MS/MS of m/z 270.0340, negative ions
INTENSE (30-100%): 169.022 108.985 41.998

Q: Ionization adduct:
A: [M-H]-
Q: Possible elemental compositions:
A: C12H11ClFNO3 (+0.5 ppm), C11H3F2N7 (-1.9 ppm), C9H12ClF2NO4 (-3.7 ppm), C6H12ClFN5O2P (+4.3 ppm), C15H10ClNO2 (+4.7 ppm); 17 CHNOPSFCl formulas within 5 ppm
Q: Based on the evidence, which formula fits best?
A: C12H11ClFNO3
Q: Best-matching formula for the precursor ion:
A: C12H10ClFNO3-
Q: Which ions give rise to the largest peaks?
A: 169.022 C9H7ClF-; 108.985 C6H2Cl-; 41.998 CNO-
Q: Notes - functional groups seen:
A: carboxylic acid; lactam; benzene ring; aryl fluoride; aryl chloride
Q: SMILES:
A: CN1C(=O)CC(C(=O)O)C1c1ccc(Cl)c(F)c1
Q: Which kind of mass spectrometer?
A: Orbitrap ID-X
Q: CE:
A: NCE 60%
